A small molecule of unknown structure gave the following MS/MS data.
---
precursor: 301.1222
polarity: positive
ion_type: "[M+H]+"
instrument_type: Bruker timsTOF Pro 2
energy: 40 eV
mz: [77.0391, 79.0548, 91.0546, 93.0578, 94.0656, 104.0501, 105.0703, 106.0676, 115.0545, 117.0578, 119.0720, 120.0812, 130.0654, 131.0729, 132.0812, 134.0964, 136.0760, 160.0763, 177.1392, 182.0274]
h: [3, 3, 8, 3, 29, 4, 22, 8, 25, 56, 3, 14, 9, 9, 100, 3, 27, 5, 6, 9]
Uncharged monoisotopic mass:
300.1144
Precursor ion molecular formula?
C13H21N2O4S+
MS2 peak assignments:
136.0760 C8H10NO+, 132.0812 C9H10N+, 130.0654 C9H8N+, 120.0812 C8H10N+, 117.0578 C8H7N+, 115.0545 C9H7+, 105.0703 C8H9+, 94.0656 C6H8N+
Fragment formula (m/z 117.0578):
C8H7N+
The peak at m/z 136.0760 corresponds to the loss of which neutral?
C5H11NO3S
Characteristic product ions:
91.0546 = benzyl/tropylium
Neutral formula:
C13H20N2O4S
Rings/DBs:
5
What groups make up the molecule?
carboxylic acid, aniline nitrogen, sulfonamide, benzene ring
Please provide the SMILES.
CCN(C)S(=O)(=O)Nc1ccc(C(C)CC(=O)O)cc1
